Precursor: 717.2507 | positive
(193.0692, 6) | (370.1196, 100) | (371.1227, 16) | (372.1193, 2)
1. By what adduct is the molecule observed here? [2M+Na]+
2. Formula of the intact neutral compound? C17H21N3O3S
3. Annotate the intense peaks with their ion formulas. 370.1196 C17H21N3NaO3S+
4. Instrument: Bruker timsTOF Pro 2
5. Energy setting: stepped 20/40/60 eV
6. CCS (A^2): 268.9
